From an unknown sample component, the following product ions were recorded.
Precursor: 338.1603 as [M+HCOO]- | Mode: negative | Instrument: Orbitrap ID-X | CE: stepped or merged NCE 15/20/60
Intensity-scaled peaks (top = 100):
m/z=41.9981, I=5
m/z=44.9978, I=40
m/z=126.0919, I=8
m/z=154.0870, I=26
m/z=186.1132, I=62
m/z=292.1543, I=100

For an [M+HCOO]- ion, the uncharged species has mass 338.1603 - 44.9982 = 293.1621 Da.
Searched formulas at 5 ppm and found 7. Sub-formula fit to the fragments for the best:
C11H24ClN5O2 +0.8 ppm, 100%
C10H24N5O3P +1.4 ppm, 100%
C16H23NO4 -2.1 ppm, 100%
C9H20FN7O3 +3.2 ppm, 100%
C9H23N7O2S -4.4 ppm, 100%
Tied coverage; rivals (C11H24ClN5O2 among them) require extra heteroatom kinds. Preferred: C16H23NO4, -2.1 ppm, RDBE 6.
Assign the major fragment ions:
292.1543 C16H22NO4-, loss of formic acid from the adduct (CH2O2)
186.1132 C9H16NO3-, loss of C8H8O3
154.0870 C8H12NO2-, loss of C9H12O4
126.0919 C7H12NO-, loss of C10H12O5
44.9978 CHO2-, loss of C16H23NO4
41.9981 CNO-, loss of C16H24O5; cyanate
Cleaved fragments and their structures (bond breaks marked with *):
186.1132 *C(NC(=O)CCCCC)C(=O)OC
154.0870 *C(=O)C(*)NC(=O)CCCCC
126.0919 *C(*)NC(=O)CCCCC
This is Defensamide (C16H23NO4): CCCCCC(=O)NC(Cc1ccc(O)cc1)C(=O)OC
Chiral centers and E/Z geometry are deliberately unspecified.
